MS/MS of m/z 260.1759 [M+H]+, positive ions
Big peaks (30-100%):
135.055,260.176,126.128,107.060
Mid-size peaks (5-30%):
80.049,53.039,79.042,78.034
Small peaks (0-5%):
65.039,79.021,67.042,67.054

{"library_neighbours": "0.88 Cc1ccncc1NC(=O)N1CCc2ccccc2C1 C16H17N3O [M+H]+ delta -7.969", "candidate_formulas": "C15H21N3O (+0.6 ppm), C12H22FN3O2 (-3.8 ppm)", "formula": "C15H21N3O", "smiles": "Cc1ccncc1NC(=O)N1CCC2(CCCC2)C1", "instrument": "Orbitrap ID-X, MSn scans merged into one pseudo-MS2", "collision_energy": "merged NCE 15/20/30/40/60"}
